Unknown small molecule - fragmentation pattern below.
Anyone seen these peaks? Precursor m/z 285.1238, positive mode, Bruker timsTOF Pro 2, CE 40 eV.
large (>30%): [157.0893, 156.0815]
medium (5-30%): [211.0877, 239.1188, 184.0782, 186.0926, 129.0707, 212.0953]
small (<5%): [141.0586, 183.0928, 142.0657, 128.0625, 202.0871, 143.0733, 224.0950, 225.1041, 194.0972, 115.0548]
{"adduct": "[M+H]+", "neutral_losses": "C3H6O2 (C3H6O2 (methyl acetate or propionic acid)) to 211.0877", "formula": "C16H16N2O3", "smiles": "Cc1ccc2nc(C)c(C(=O)NC3(C(=O)O)CC3)cc2c1"}
